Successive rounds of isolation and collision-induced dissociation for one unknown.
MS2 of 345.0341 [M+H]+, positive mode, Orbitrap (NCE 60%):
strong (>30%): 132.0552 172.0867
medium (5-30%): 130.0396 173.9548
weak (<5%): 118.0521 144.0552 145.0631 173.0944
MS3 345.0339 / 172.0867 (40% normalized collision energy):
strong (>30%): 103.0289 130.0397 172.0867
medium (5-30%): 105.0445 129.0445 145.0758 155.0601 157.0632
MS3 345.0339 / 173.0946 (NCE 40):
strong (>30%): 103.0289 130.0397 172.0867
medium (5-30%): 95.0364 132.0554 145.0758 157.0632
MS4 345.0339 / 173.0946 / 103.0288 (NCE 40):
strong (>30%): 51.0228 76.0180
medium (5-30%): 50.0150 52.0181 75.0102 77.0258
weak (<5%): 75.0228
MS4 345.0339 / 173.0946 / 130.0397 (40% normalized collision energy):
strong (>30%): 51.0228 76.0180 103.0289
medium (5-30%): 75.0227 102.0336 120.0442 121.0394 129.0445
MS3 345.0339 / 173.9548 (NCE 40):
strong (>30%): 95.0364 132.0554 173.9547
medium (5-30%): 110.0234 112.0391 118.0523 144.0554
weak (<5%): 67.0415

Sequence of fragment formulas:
C15H14BrN4O+, minus C5H4BrNO gives C10H10N3+
C15H14BrN4O+, minus C5H3BrNO gives C10H11N3+, minus C4H8N gives C6H3N2+
C15H14BrN4O+, minus C5H3BrNO gives C10H11N3+, minus C3H7 gives C7H4N3+
C15H14BrN4O+, minus C10H9N3 gives C5H5BrNO+
1. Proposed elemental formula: C15H13BrN4O
2. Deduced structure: N#Cc1cc(N2CCC(Oc3ccncc3Br)C2)ccn1
